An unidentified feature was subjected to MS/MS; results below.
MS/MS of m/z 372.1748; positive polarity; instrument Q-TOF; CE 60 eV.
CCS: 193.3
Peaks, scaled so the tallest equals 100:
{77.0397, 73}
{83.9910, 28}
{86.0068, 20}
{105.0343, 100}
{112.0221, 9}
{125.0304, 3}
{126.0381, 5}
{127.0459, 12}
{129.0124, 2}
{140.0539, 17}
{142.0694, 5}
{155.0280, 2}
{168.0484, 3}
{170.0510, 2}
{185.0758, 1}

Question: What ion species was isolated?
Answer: [M+H]+
Question: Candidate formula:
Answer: C20H25N3O2S
Question: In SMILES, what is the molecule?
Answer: CC(C)(C)c1ncc(C(=O)NC2CCN(C(=O)c3ccccc3)CC2)s1
